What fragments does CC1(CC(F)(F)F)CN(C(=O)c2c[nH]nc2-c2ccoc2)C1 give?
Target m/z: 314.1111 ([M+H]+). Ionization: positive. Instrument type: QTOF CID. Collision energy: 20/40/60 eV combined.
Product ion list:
Ion at 78.0341, int. 4 C5H4N+
Ion at 105.0451, int. 5 C6H5N2+
Ion at 106.0290, int. 5
Ion at 133.0399, int. 21 C7H5N2O+
Ion at 134.0239, int. 7
Ion at 154.0841, int. 13 C6H11F3N+
Ion at 161.0350, int. 100 C8H5N2O2+
Ion at 314.1115, int. 26 C14H15F3N3O2+
Collision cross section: 166.2
